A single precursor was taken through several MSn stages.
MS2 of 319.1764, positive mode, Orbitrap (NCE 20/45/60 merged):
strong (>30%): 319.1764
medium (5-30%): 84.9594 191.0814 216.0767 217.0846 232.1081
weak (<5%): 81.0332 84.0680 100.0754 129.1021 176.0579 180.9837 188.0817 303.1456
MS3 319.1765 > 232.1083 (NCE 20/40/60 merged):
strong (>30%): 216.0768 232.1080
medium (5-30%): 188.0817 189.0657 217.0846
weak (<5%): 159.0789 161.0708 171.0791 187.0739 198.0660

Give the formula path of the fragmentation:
C16H23N4O3+ -(C4H9NO)-> C12H14N3O2+
1. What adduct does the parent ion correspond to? [M+H]+
2. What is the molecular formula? C16H22N4O3
3. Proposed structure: COc1cc2ncnc(N3CCN(CCO)CC3)c2cc1OC
